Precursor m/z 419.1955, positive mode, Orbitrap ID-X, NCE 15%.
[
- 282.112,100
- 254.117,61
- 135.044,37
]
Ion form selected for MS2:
[M+H]+
Suggest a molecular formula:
C25H26N2O4
Structural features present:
amide; methoxy; benzene ring
Structure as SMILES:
CCOc1ccc(NC(=O)C(Cc2ccccc2)NC(=O)c2ccc(OC)cc2)cc1
